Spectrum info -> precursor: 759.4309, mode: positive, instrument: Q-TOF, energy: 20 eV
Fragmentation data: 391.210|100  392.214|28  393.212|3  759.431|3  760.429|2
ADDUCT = [2M+Na]+
FORMULA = C21H28N4O2
PRECURSOR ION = C42H56N8NaO4+
FRAGMENTS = 391.210 C21H28N4NaO2+
